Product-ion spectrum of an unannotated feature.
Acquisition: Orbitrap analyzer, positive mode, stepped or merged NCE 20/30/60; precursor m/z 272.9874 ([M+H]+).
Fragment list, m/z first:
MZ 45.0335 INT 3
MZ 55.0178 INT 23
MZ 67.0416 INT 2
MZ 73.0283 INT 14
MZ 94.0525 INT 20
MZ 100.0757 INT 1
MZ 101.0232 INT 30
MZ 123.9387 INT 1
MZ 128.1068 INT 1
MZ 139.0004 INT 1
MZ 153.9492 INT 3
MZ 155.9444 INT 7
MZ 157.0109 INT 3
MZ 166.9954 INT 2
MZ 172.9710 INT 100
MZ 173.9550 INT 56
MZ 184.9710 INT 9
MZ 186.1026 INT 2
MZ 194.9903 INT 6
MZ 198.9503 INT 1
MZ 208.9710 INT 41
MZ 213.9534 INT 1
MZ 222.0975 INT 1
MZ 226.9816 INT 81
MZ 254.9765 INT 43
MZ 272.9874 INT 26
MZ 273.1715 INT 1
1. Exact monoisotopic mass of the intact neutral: 271.9797
2. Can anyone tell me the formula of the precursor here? C9H10BrN2O3+
3. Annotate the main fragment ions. 254.9765 C9H8BrN2O2+; 226.9816 C8H8BrN2O+; 172.9710 C5H6BrN2+
4. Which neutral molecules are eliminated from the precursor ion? H2O (water) to 254.9765; CH2O2 (formic acid (or H2O + CO)) to 226.9816
5. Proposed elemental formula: C9H9BrN2O3
6. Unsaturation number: 6
7. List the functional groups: carboxylic acid; amide; pyridine; aryl bromide
8. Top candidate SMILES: C(=O)(CCC(=O)O)Nc1ccc(Br)cn1
9. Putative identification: Bikinin
